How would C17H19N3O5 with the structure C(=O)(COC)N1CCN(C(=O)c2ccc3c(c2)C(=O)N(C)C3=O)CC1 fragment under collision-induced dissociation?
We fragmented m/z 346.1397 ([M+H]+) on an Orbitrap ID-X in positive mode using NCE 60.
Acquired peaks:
45.0334 | 12 "C2H5O+"; 65.0384 | 3; 103.0175 | 100 "C7H3O+"; 121.0280 | 3; 146.1044 | 2 "C6H14N2O2+"; 160.0391 | 10 "C9H6NO2+"; 178.0498 | 25; 188.0340 | 62 "C10H6NO3+"
